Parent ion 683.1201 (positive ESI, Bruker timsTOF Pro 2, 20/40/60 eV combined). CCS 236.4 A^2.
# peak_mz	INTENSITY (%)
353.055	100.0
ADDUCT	[2M+Na]+
FORMULA	C14H13F3N2O2S
PRECURSOR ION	C28H26F6N4NaO4S2+
